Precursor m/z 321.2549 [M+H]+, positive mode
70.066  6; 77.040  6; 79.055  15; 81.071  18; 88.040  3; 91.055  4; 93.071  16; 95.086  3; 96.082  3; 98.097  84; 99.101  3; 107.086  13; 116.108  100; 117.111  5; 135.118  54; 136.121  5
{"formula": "C19H32N2O2", "fragments": "135.118 C10H15+; 116.108 C6H14NO+; 107.086 C8H11+; 98.097 C6H12N+; 93.071 C7H9+; 81.071 C6H9+; 79.055 C6H7+; 77.040 C6H5+", "rdbe": "5", "smiles": "O=C(NCCC12CC3CC(CC(C3)C1)C2)N1CCCC(CO)C1", "instrument": "Bruker timsTOF Pro 2", "collision_energy": "60 eV"}
